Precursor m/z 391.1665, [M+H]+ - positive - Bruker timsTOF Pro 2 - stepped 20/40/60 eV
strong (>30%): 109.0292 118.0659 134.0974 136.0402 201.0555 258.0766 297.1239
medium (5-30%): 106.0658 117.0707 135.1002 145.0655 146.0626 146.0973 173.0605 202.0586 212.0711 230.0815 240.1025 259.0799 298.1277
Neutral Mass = 390.1580
Precursor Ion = C23H23N2O4+
Fragments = 258.0766 C14H12NO4+, 201.0555 C12H9O3+, 136.0402 C7H6NO2+, 134.0974 C9H12N+, 109.0292 C6H5O2+
Formula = C23H22N2O4
Rdbe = 14
Groups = amide, benzene ring, furan
Smiles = c1(COc2ccccc2)ccoc1C(=O)NCC(=O)N1CCCc2ccccc21
Name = N-[2-oxo-2-(1,2,3,4-tetrahydroquinolin-1-yl)ethyl]-3-(phenoxymethyl)furan-2-carboxamide
